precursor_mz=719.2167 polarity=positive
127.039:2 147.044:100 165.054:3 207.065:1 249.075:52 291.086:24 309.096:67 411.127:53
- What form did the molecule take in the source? [M+H]+
- Which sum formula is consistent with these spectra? C34H38O17
- Classification: Organic oxygen compounds > Organooxygen compounds
- Compound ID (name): Aloenin B
- Write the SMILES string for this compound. O(C(=O)C=Cc1ccc(O)cc1)C1C(Oc2cc(OC3OC(CO)C(O)C(O)C3O)cc(C)c2-c2cc(OC)cc(=O)o2)OC(CO)C(O)C1O
- Characteristic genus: Aloe
- Instrument: Orbitrap ID-X
- Collision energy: NCE 20
